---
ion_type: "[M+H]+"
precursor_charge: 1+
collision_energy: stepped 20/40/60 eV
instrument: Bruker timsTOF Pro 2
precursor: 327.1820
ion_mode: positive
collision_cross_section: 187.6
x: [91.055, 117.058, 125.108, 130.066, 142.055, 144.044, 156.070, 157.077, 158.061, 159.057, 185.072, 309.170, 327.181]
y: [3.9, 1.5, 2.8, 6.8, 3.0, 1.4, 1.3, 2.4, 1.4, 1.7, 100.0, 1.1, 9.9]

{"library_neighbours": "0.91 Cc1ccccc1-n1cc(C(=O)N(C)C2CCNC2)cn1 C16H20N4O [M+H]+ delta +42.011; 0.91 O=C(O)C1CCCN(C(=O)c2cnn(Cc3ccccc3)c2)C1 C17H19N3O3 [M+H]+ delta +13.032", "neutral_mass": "326.1743", "formula": "C18H22N4O2", "precursor_ion": "C18H23N4O2+", "rdbe": "10", "smiles": "Cc1ccccc1-n1cc(C(=O)NC2CCC(=O)NC2(C)C)cn1", "name": "N-(2,2-dimethyl-6-oxopiperidin-3-yl)-1-(2-methylphenyl)-1H-pyrazole-4-carboxamide"}
